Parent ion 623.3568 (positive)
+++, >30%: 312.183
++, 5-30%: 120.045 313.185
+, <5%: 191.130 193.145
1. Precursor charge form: [2M+H]+
2. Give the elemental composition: C17H21N5O
3. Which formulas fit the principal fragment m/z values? 312.183 C17H22N5O+, 193.145 C10H17N4+, 120.045 C7H6NO+
4. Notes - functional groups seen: amide, pyridine, piperidine
5. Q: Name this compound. 4-methyl-3-(4-{5H,6H,7H-pyrrolo[2,1-c][1,2,4]triazol-3-yl}piperidine-1-carbonyl)pyridine
6. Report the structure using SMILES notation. Cc1ccncc1C(=O)N1CCC(c2nnc3n2CCC3)CC1
7. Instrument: Bruker timsTOF Pro 2
8. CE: stepped 20/40/60 eV
9. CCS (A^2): 240.0
